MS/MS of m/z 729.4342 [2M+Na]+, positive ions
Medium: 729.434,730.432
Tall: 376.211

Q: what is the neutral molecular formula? C20H27N5O. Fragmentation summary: 376.211 C20H27N5NaO+. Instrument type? Bruker timsTOF Pro 2. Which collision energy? 20 eV. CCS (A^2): 287.9.
